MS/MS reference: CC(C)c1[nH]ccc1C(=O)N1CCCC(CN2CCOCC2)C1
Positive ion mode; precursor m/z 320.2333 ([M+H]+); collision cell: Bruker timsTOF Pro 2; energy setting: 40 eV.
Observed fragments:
{80.050, 20}
{93.058, 27}
{98.097, 70}
{100.076, 26}
{108.081, 111}
{136.076, 999}
{185.165, 112}
